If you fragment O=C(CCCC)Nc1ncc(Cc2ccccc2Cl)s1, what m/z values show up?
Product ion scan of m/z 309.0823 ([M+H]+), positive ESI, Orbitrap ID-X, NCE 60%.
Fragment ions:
225.0247 | 94 C10H10ClN2S+;
125.0148 | 100 C7H6Cl+;
113.0163 | 2 C4H5N2S+;
57.0695 | 13 C4H9+
